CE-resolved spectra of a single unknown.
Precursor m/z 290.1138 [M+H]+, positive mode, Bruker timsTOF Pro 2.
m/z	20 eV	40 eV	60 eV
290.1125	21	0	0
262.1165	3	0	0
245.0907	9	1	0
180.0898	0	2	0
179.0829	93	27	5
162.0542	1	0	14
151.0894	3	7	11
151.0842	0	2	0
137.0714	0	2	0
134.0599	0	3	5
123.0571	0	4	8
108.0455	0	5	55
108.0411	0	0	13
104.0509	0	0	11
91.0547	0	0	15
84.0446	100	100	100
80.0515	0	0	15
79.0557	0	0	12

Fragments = 179.0829 C9H11N2O2+; 151.0894 C8H11N2O+; 108.0455 C6H6NO+; 104.0509 C7H6N+; 91.0547 C7H7+; 84.0446 C4H6NO+; 80.0515 C5H6N+
Formula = C14H15N3O4
Smiles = CC1Oc2ccc(NC(=O)C3CCC(=O)N3)cc2NC1=O
Name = N-(2-methyl-3-oxo-3,4-dihydro-2H-1,4-benzoxazin-6-yl)-5-oxopyrrolidine-2-carboxamide
